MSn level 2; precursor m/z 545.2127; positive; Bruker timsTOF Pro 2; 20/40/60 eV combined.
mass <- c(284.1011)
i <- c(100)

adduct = [2M+Na]+
neutral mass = 261.1113
formula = C13H15N3O3
fragments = 284.1011 C13H15N3NaO3+
rdbe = 8
